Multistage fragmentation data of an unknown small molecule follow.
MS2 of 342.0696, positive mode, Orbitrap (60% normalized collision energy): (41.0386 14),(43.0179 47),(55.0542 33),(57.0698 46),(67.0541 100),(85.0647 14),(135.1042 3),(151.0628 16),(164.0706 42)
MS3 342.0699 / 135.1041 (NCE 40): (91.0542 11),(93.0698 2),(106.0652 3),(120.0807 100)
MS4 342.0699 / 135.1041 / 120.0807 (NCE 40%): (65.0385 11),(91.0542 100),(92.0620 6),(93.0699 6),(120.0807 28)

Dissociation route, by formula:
C15H21BrNO3+, minus C6H8BrO3 gives C9H13N+, minus CH3 gives C8H10N+
Adduct	[M+H]+
Formula	C15H20BrNO3
Smiles	C1CC(N(CC)c2cc(Br)cc(C(=O)O)c2C)CCO1
